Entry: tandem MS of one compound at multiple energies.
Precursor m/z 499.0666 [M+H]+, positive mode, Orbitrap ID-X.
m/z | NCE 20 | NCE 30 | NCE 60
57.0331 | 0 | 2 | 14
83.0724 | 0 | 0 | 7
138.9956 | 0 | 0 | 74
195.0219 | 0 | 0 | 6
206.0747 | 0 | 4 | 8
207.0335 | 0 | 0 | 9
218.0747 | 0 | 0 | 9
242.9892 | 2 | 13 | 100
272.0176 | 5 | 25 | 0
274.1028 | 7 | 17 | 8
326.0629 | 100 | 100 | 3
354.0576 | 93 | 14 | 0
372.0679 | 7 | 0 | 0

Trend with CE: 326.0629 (C13H16N3O3S2+) dominant early, 242.9892 (C8H7N2O3S2+) dominant late.
FRAGMENTS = 354.0576 C14H16N3O4S2+, 326.0629 C13H16N3O3S2+, 242.9892 C8H7N2O3S2+, 57.0331 C3H5O+
FORMULA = C20H20ClFN4O4S2
SMILES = CCc1nc(-c2csc(S(=O)(=O)N3CCCC(C(=O)Nc4ccc(F)c(Cl)c4)C3)c2)no1
